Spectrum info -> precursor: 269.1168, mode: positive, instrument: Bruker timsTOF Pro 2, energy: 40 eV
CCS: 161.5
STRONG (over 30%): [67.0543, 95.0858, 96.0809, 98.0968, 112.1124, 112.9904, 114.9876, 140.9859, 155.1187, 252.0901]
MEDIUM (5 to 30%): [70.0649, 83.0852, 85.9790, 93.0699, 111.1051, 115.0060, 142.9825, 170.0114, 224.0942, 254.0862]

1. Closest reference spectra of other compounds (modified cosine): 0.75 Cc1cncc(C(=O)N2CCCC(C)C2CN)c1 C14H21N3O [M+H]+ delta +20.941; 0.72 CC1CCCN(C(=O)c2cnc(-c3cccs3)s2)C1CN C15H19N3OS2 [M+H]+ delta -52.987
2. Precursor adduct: [M+H]+
3. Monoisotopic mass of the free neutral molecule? 268.1091
4. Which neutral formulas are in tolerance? C17H16O3 (-1.6 ppm), C12H17ClN4O (+1.6 ppm), C11H17N4O2P (+2.3 ppm), C10H22ClN2O2P (-4.5 ppm); 23 CHNOPSFCl formulas within 10 ppm
5. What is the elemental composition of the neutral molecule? C12H17ClN4O
6. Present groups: amide; primary amine; piperidine; pyrimidine; aryl chloride
7. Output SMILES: CC1CCCN(C(=O)c2ncncc2Cl)C1CN
